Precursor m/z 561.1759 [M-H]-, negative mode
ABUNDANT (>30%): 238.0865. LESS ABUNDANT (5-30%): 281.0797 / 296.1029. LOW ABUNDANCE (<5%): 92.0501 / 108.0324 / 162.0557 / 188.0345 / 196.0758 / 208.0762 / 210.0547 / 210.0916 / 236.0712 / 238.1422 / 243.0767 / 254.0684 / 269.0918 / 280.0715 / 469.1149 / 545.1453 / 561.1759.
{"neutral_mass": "562.1852", "formula": "C32H26N4O6", "fragments": "296.1029 C16H14N3O3-, 238.0865 C15H12NO2-", "smiles": "COc1cc2nccc(Oc3ccc(NC(=O)c4cc5c(n(-c6ccccc6)c4=O)CCCC5=O)nc3)c2cc1OC", "instrument": "Orbitrap ID-X", "collision_energy": "NCE 45"}
